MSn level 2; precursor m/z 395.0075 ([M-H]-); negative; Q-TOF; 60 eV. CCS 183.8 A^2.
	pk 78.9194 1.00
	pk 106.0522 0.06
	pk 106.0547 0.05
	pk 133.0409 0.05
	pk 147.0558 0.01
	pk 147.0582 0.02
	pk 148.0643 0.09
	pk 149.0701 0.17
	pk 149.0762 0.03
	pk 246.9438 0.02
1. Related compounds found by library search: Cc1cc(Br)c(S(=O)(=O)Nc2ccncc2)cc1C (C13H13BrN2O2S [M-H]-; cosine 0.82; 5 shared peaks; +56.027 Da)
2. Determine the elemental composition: C16H17BrN2O3S
3. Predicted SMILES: CC(=O)Nc1ccc(NS(=O)(=O)c2cc(Br)c(C)cc2C)cc1
